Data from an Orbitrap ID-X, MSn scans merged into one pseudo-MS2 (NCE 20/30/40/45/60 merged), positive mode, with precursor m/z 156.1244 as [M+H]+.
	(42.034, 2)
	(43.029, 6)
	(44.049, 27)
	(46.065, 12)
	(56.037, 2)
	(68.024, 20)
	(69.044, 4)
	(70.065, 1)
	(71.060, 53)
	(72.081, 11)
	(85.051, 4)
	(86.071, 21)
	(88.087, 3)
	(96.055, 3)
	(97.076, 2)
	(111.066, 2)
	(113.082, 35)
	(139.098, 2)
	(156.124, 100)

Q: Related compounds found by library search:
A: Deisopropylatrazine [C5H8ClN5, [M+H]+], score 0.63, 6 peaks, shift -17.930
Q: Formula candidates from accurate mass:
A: C6H13N5 (+0.2 ppm)
Q: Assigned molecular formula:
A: C6H13N5
Q: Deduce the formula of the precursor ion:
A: C6H14N5+
Q: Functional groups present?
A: guanidine
Q: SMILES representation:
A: CC1N=C(N)NC(N(C)C)=N1
Q: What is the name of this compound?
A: (2R)-4-N,4-N,2-trimethyl-1,2-dihydro-1,3,5-triazine-4,6-diamine
